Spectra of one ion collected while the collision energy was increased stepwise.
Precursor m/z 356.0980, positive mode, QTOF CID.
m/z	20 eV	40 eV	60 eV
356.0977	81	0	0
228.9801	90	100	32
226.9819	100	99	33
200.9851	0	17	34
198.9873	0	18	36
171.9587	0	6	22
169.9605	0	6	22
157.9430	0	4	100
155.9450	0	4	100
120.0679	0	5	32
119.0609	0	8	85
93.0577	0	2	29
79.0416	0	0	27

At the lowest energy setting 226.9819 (C8H8BrN2O+) is the base peak; at the highest, 155.9450 (C5H3BrN+) is.
Ion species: [M+H]+. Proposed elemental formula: C15H22BrN3O2. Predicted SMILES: C1CC(OC)CCCN1C(=O)c1cc(Br)cnc1N(C)C.
